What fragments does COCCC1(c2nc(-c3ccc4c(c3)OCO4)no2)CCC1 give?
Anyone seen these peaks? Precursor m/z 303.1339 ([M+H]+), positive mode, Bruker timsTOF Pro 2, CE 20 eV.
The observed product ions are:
Abundant, 30-100%: m/z 81.0701 / 113.0969 / 141.0919
Less abundant, 5-30%: m/z 79.0548 / 83.0859 / 303.1337
Low abundance, 0-5%: m/z 175.0514 / 271.1073
Ion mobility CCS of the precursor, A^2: 167.5
